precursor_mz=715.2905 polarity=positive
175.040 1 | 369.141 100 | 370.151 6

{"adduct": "[2M+Na]+", "formula": "C16H21F3N2O3", "instrument": "Bruker timsTOF Pro 2", "collision_energy": "20/40/60 eV combined", "ccs": "259.8"}
